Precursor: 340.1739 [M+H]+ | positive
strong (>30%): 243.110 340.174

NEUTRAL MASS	339.1671
CANDIDATE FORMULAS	C16H20F3N5 (-1.3 ppm), C11H26FN7S2 (-2.6 ppm), C17H25NO6 (-4.6 ppm); 15 CHNOPSFCl formulas within 5 ppm
FORMULA	C16H20F3N5
RDBE	8
SMILES	Cc1nnc(CN2CCN(c3cccc(C(F)(F)F)c3)CC2)n1C
NAME	1-[(4,5-dimethyl-4H-1,2,4-triazol-3-yl)methyl]-4-[3-(trifluoromethyl)phenyl]piperazine
INSTRUMENT	Orbitrap ID-X
COLLISION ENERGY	20% (normalized)
